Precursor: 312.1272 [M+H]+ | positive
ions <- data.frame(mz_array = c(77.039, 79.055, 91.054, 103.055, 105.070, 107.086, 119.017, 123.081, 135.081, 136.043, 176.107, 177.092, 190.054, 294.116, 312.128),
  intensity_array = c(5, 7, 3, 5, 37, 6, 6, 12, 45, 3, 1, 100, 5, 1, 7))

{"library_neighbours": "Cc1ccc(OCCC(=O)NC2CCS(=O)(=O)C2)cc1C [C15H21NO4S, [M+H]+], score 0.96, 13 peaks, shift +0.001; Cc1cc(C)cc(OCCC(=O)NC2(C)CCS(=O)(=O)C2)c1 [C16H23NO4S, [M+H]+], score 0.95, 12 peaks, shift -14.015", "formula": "C15H21NO4S", "smiles": "S1(=O)(=O)CCC(NC(=O)CCOc2cc(C)cc(C)c2)C1", "instrument": "Bruker timsTOF Pro 2", "collision_energy": "stepped 20/40/60 eV", "ccs": "182.8"}
